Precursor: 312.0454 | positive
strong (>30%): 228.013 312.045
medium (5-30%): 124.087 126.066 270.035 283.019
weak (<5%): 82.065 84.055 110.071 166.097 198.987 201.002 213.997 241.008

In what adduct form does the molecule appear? [M+H]+. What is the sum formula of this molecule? C11H14BrN5O. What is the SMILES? Cc1nc(CN2CC(Cn3cc(Br)cn3)C2)no1. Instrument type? Orbitrap ID-X. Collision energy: NCE 20.
